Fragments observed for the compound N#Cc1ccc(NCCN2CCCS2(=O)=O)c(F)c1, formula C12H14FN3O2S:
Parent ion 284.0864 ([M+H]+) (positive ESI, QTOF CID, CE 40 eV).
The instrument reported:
84.0810, 35 "C5H10N+" | 116.0481, 19 "C8H6N+" | 143.0615, 6 | 146.0382, 10 | 148.0421, 32 "C5H10NO2S+" | 163.0634, 15 | 163.0675, 100 "C9H8FN2+"
CCS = 162.6
